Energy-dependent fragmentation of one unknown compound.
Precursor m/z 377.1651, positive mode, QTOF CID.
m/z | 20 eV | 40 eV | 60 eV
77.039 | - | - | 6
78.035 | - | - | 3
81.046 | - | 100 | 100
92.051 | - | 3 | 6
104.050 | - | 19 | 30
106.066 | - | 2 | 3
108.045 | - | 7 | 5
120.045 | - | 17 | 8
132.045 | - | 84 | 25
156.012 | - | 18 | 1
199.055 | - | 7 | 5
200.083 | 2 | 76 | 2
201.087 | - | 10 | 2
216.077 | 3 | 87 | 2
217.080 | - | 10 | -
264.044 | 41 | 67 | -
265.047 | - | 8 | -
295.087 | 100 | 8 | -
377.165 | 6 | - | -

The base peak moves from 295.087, C12H15N4O3S+, at the lowest energy to 81.046, C4H5N2+, at the highest.
How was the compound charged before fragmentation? [M+H]+. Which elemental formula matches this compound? C18H24N4O3S. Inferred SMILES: CN(C1CCCCC1)S(=O)(=O)c1ccc(NC(=O)Cn2cccn2)cc1.
